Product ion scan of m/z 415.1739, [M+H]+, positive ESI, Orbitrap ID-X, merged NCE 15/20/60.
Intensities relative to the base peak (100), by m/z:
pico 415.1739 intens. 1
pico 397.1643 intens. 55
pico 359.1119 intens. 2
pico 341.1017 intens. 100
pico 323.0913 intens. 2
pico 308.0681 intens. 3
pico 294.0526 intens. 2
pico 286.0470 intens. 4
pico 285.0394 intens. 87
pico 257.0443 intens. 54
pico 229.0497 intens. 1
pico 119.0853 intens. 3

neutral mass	414.1679
precursor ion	C23H27O7+
fragments	397.1643 C23H25O6+, 341.1017 C19H17O6+, 285.0394 C15H9O6+
neutral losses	H2O (water) to 397.1643
formula	C23H26O7
rdbe	11
class	Organoheterocyclic compounds / Benzopyrans
np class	Shikimates and Phenylpropanoids; Xanthones; Plant xanthones
groups	phenol, alcohol, benzene ring, prenyl
name	Garcinone C
smiles	CC(C)=CCc1c(O)cc2oc3cc(O)c(O)c(CCC(C)(C)O)c3c(=O)c2c1O
